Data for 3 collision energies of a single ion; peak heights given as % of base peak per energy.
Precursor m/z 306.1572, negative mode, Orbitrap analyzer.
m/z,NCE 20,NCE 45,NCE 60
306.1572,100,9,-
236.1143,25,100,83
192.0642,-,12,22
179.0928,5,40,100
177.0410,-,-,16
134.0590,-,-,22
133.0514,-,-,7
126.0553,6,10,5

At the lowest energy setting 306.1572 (C14H20N5O3-) is the base peak; at the highest, 179.0928 (C8H11N4O-) is.
ADDUCT: [M-H]-
FORMULA: C14H21N5O3
SMILES: CCCC(=O)NCC(=O)Nc1cnc(N2CCOCC2)nc1
